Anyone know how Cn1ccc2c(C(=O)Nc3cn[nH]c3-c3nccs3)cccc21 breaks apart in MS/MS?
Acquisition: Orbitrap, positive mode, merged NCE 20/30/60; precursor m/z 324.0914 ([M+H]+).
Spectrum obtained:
                 MZ  Relative intensity
            103.054                   8
            130.065                  15
            148.075                  35
            158.060                 100
